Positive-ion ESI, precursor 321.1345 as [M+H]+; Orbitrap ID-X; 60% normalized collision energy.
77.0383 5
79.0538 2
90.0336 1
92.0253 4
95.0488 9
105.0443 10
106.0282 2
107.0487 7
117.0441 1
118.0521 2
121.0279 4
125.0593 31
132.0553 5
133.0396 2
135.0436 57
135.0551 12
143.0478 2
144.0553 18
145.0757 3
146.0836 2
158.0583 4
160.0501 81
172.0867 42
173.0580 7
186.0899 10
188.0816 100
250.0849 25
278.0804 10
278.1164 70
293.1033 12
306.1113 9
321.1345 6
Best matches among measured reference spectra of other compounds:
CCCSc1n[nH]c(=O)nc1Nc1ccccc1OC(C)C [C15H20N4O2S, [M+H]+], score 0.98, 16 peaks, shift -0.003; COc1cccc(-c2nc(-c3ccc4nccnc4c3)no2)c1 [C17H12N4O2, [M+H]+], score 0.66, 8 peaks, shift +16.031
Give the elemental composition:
C18H16N4O2
Can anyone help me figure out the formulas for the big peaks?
306.1113 C17H14N4O2+, 293.1033 C16H13N4O2+, 278.0804 C15H10N4O2+, 186.0899 C10H10N4+, 135.0551 C7H7N2O+, 107.0487 C7H7O+, 95.0488 C6H7O+, 77.0383 C6H5+
Losses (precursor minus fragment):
CH3 (a methyl radical) to 306.1113; C2H4 (ethylene) to 293.1033
What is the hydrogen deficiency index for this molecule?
13
SMILES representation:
CCn1cnc2ccc(-c3noc(-c4cccc(OC)c4)n3)cc21
So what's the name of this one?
1-ETHYL-6-[5-(3-METHOXYPHENYL)-1,2,4-OXADIAZOL-3-YL]-1H-1,3-BENZODIAZOLE
